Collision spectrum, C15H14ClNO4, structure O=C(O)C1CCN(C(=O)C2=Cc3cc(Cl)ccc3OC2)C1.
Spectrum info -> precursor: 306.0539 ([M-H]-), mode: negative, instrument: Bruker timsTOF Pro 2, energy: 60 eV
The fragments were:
- mz=165.013 i=100 ion=C9H6ClO-
- mz=129.035 i=83 ion=C9H5O-
- mz=137.017 i=56 ion=C8H6Cl-
